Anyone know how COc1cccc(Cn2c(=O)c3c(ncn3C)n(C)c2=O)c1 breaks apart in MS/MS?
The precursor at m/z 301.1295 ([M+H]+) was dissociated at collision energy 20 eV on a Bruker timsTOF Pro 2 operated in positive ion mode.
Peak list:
121.0651,57(C8H9O+) 138.0665,10 193.0726,49(C8H9N4O2+) 301.1306,100(C15H17N4O3+)
CCS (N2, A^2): 174.1
